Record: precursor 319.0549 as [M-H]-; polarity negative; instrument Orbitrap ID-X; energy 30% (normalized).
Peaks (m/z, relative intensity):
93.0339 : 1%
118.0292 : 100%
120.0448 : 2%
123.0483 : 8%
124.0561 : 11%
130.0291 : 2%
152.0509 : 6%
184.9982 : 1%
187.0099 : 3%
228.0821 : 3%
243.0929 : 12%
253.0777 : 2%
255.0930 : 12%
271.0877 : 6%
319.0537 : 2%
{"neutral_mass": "320.0631", "precursor_ion": "C15H12FN2O3S-", "fragments": "124.0561 C7H7FN-, 118.0292 C7H4NO-", "formula": "C15H13FN2O3S", "rdbe": "10", "groups": "aniline nitrogen, sulfonamide, benzene ring, aryl fluoride", "smiles": "c1(C)ccc(NS(=O)(=O)Cc2noc3ccccc23)cc1F"}
